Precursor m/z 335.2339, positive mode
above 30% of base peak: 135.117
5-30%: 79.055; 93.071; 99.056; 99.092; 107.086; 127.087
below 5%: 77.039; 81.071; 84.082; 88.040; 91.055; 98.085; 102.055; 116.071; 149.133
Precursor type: [M+H]+
State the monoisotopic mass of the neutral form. 334.2256
Which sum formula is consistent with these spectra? C19H30N2O3
For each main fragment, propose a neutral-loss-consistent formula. 135.117 C10H15+, 107.086 C8H11+, 93.071 C7H9+
Assigned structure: COC(=O)N1CCCN(C(=O)CC23CC4CC(CC(C4)C2)C3)CC1
MS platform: Bruker timsTOF Pro 2
Which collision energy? 60 eV
CCS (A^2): 180.5
